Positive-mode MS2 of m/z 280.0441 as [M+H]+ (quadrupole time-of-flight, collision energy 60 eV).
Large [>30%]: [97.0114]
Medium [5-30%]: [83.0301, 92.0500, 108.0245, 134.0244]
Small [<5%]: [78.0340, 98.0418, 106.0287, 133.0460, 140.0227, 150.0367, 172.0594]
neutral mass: 279.0365
formula: C13H10FNO3S
fragments: 108.0245 C6H3FN+; 106.0287 C6H4NO+; 92.0500 C6H6N+
groups: carboxylic acid; amide; benzene ring; thiophene; aryl fluoride
smiles: O=C(Cc1ccsc1)Nc1ccc(F)c(C(=O)O)c1
name: 2-fluoro-5-[2-(thiophen-3-yl)acetamido]benzoic acid
